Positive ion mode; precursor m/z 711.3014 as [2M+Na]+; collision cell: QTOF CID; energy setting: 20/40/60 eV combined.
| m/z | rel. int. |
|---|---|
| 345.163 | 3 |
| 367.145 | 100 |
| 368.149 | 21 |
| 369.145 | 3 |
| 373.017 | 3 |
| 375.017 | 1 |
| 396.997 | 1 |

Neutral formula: C19H24N2O2S. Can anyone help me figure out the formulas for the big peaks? 367.145 C19H24N2NaO2S+. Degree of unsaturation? 9.
